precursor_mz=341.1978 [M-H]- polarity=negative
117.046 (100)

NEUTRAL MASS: 342.2056
FORMULA: C19H26N4O2
SMILES: N1(C(C)=O)CCCCC1CC(=O)NCCCn1cnc2ccccc21
INSTRUMENT: Bruker timsTOF Pro 2
COLLISION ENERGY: 60 eV
CCS: 190.6
